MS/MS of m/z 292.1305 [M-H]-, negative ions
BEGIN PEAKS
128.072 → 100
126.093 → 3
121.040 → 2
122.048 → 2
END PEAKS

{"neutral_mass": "293.1376", "formula": "C14H19N3O4", "fragments": "128.072 C6H10NO2-, 126.093 C7H12NO-", "smiles": "O=C(O)C1CCCCN1C(=O)CCc1nc(C2CC2)no1", "name": "1-[3-(3-cyclopropyl-1,2,4-oxadiazol-5-yl)propanoyl]piperidine-2-carboxylic acid", "instrument": "Bruker timsTOF Pro 2", "collision_energy": "40 eV", "ccs": "177.9"}
